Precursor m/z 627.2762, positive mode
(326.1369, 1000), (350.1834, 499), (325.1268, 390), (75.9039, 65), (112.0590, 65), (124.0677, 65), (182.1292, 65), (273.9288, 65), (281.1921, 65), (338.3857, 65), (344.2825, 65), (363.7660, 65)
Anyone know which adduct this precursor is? [2M+Na]+. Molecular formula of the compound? C17H19FN2O2. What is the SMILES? Cc1cc(C)c(C(=O)N2CC(O)CC2c2cccc(F)c2)[nH]1. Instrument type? Bruker timsTOF Pro 2. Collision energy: 20/40/60 eV combined. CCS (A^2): 284.4.
